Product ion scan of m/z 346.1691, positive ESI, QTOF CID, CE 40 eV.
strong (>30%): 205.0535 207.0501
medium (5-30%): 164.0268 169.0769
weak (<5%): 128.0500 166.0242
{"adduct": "[M+H]+", "formula": "C19H24ClN3O", "name": "2-({[1-(2-chlorophenyl)-3-methyl-1H-pyrazol-4-yl]methyl}amino)-1,1-dicyclopropylethan-1-ol", "smiles": "n1(-c2ccccc2Cl)cc(CNCC(O)(C2CC2)C2CC2)c(C)n1"}
